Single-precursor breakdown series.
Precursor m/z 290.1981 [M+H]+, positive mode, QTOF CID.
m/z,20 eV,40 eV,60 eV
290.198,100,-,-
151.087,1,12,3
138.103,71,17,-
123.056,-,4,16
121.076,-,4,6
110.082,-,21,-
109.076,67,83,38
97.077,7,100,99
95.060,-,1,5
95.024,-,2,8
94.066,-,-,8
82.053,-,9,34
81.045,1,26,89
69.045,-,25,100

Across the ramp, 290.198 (C15H24N5O+) is the base peak at the low end and 69.045 (C3H5N2+) at the high end.
Q: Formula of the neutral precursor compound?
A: C15H23N5O
Q: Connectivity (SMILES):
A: CCn1cncc1CNCC1CCCOC1c1cn[nH]c1
